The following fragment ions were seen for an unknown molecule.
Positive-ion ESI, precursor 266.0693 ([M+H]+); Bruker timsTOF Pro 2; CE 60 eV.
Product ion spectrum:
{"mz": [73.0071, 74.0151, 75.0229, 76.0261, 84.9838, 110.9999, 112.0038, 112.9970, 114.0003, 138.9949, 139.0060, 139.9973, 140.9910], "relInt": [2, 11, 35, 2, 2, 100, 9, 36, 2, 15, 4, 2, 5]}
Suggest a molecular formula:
C12H12ClN3O2
Give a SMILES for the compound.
c1(C(=O)NC(C)(C)c2ncon2)ccc(Cl)cc1
Proposed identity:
4-chloro-N-[2-(1,2,4-oxadiazol-3-yl)propan-2-yl]benzamide
